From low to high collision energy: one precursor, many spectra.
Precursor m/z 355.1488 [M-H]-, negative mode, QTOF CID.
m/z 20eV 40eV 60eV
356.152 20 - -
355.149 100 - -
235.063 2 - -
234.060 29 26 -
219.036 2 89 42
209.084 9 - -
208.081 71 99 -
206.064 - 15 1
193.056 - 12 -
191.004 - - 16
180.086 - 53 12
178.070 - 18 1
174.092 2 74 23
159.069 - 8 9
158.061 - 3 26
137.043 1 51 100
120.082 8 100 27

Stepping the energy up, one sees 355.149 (C20H23N2O2S-) lose its lead to 137.043 (C8H9S-).
{"formula": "C20H24N2O2S", "smiles": "Cc1ccc(C)c(NC(=O)CN(C)C(=O)c2csc3c2CCCC3)c1"}
